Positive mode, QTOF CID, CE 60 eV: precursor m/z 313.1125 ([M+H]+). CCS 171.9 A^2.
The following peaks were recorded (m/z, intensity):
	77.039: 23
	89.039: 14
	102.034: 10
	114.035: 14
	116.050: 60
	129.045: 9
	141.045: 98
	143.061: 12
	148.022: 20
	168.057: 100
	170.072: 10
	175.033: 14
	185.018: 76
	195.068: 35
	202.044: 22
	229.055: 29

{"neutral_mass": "312.1045", "precursor_ion": "C16H17N4OS+", "fragments": "229.055 C11H9N4S+; 195.068 C11H7N4+; 77.039 C6H5+", "formula": "C16H16N4OS", "smiles": "c12cnn(-c3ccccc3)c1ncnc2SCC1CCCO1"}
